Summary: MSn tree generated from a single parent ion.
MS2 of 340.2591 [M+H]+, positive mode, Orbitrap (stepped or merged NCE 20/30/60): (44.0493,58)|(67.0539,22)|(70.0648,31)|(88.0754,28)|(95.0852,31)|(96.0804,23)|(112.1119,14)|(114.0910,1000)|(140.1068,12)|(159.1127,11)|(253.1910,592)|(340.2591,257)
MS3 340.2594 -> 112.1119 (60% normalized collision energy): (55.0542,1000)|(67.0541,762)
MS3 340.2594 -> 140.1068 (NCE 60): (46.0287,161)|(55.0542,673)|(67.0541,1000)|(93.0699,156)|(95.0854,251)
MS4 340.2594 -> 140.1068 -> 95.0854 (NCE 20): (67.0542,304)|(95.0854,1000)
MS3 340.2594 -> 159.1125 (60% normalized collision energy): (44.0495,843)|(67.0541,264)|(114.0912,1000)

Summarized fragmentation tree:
C18H34N3O3+ -(C11H20N2O3)-> C7H14N+
C18H34N3O3+ -(C10H20N2O2)-> C8H14NO+ -(CH3NO)-> C7H11+
C18H34N3O3+ -(C11H19NO)-> C7H15N2O2+
Q: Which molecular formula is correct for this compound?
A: C18H33N3O3
Q: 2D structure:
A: O=C(CN1CCCC1CO)NCC1(N2CCOCC2)CCCCC1
